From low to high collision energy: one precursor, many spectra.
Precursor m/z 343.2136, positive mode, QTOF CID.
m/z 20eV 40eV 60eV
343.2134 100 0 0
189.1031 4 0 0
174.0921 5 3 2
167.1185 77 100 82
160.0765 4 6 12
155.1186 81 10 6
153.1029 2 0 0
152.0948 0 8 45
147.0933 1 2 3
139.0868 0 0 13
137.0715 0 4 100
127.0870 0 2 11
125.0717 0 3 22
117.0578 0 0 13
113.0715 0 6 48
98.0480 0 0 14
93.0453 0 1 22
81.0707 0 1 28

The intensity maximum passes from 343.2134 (C19H27N4O2+) at low energy to 137.0715 (C7H9N2O+) at high energy.
1. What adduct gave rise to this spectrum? [M+H]+
2. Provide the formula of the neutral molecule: C19H26N4O2
3. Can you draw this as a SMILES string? COc1c(CNC2CC(=O)N(c3ccccc3)C2)c(C(C)C)nn1C
